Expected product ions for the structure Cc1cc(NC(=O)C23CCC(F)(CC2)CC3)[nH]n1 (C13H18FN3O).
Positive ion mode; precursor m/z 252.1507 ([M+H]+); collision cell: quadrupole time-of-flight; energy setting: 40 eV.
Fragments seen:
252.1514 24 [C13H19FN3O+]
234.1409 68 [C13H17FN3+]
127.0921 100 [C8H12F+]
108.0556 7 [C5H6N3+]
107.0859 86 [C8H11+]
105.0703 11 [C8H9+]
99.0569 11
91.0543 27 [C7H7+]
85.0449 100 [C5H6F+]
79.0544 66 [C6H7+]
77.0385 10 [C6H5+]
67.0544 5 [C5H7+]
CCS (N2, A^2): 161.9
